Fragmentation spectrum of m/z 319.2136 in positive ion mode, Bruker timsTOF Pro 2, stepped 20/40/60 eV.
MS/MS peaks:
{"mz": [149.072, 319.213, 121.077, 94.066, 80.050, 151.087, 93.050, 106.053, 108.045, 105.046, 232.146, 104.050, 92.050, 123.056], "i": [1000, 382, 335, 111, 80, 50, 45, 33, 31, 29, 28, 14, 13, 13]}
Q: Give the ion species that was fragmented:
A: [M+H]+
Q: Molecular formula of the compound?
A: C17H26N4O2
Q: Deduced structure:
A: N1(C2CCN(C(=O)c3cn(C)nc3C3CC3)C2C)CCOCC1
